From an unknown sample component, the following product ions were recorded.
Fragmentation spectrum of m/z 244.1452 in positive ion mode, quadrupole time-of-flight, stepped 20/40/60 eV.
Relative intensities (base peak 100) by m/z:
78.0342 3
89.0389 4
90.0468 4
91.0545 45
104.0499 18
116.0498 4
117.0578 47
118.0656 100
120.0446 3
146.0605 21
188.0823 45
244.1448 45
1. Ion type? [M+H]+
2. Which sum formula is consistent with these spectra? C14H17N3O
3. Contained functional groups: pyridine
4. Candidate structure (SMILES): CC(C)(C)c1noc(C2(c3cccnc3)CC2)n1
